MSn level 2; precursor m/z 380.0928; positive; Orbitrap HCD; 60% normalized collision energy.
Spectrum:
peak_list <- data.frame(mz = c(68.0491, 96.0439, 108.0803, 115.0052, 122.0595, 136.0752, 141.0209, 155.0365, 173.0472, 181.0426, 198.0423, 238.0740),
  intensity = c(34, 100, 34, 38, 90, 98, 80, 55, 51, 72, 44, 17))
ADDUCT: [M+H]+
FRAGMENTS: 198.0423 C8H9ClN3O+; 181.0426 C8H9N2OS+; 155.0365 C7H8ClN2+; 141.0209 C6H6ClN2+; 136.0752 C8H10NO+; 122.0595 C7H8NO+; 115.0052 C4H4ClN2+; 96.0439 C5H6NO+
FORMULA: C16H18ClN5O2S
SMILES: Cc1cnc2n(c1=O)C(CC(=O)N1CC(Cn3cc(Cl)cn3)C1)CS2
